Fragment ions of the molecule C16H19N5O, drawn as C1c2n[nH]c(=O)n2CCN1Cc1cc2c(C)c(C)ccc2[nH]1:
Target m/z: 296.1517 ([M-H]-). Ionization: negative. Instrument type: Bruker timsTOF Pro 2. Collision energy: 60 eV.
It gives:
>30%: m/z 156.081 157.089 158.098
5-30%: m/z 97.028 139.063 143.074
<5%: m/z 137.046
CCS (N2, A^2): 176.4
